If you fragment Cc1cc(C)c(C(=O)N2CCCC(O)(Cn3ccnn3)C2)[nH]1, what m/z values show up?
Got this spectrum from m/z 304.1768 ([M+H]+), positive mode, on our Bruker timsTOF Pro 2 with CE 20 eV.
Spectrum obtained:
96.0815 (7), 122.0607 (100), 165.1145 (14), 183.1246 (70), 304.1769 (6)
